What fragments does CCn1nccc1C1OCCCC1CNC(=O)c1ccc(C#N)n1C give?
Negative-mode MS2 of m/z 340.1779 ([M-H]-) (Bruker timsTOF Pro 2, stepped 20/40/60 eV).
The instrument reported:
340.179: 0.83 [C18H22N5O2-]
105.046: 1.00 [C6H5N2-]
103.031: 0.05 [C6H3N2-]
90.023: 0.24 [C5H2N2-]
89.015: 0.26 [C5HN2-]
